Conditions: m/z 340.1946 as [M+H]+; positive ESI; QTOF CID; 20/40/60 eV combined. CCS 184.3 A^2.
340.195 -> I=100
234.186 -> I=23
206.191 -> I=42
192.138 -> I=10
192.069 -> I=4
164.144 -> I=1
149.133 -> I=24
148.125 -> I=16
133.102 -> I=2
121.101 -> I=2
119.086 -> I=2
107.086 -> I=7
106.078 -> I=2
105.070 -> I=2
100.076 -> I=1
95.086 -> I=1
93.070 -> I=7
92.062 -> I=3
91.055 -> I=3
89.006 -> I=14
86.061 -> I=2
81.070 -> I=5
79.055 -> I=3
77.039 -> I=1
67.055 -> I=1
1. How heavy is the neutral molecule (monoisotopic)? 339.1868
2. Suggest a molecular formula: C18H29NO3S
3. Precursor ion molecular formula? C18H30NO3S+
4. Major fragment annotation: 234.186 C15H24NO+, 206.191 C14H24N+, 149.133 C11H17+
5. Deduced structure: CC(C)(C(=O)NCC1C2CC3CC(C2)CC1C3)S(=O)(=O)C1CC1
